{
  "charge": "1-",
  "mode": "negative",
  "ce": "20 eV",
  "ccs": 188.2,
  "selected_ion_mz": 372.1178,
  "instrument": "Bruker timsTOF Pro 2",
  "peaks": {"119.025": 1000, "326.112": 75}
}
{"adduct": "[M+HCOO]-", "neutral_mass": "327.1195", "formula": "C15H16F3N3O2", "groups": "amide, nitrile, pyridine, trifluoromethyl", "smiles": "N#Cc1ccc(OC2CCC(NC(=O)CC(F)(F)F)CC2)nc1", "name": "N-{4-[(5-cyanopyridin-2-yl)oxy]cyclohexyl}-3,3,3-trifluoropropanamide"}
